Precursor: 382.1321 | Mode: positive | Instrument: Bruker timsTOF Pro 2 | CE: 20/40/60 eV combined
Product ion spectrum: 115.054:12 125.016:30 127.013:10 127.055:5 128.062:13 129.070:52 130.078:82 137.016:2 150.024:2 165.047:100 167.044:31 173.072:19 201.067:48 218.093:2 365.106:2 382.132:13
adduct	[M+H]+
formula	C21H20ClN3O2
rdbe	13
groups	amide, benzene ring, pyrimidine, aryl chloride
smiles	O=C(CCc1nc2ccccc2c(=O)[nH]1)NC(c1ccc(Cl)cc1)C1CC1
